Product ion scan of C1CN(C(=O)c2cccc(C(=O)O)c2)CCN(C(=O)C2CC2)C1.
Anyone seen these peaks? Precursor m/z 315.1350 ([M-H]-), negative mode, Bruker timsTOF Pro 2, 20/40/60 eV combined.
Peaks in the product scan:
abundant (30-100%) at m/z 110.061 / 271.144 / 315.135.
less abundant (5-30%) at m/z 83.051 / 119.050 / 120.047 / 146.062 / 203.118.
low abundance (0-5%) at m/z 160.074 / 174.093.
